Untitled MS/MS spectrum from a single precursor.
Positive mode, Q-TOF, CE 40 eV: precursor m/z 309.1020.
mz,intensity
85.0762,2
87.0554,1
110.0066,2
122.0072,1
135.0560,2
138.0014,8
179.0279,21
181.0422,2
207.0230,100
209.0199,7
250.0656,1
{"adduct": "[M+H]+", "formula": "C13H16N4O3S", "smiles": "CC(=O)NCCNC(=O)c1sc2ncn(C)c(=O)c2c1C"}
